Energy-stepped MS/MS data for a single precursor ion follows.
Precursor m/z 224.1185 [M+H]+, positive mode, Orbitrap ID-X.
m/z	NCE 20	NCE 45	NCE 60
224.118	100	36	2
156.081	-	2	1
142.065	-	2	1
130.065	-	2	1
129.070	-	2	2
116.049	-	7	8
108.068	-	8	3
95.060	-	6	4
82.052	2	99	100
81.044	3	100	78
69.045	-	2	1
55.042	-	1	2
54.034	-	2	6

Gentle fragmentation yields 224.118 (C14H14N3+) as the main ion, while stronger fragmentation makes 82.052 (C4H6N2+) the main ion.
Question: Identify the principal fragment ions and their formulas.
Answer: 82.052 C4H6N2+; 81.044 C4H5N2+
Question: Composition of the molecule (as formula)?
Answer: C14H13N3
Question: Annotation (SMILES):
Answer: N#Cc1ccc(C2CCCc3cncn32)cc1
Question: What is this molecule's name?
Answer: Fadrozole
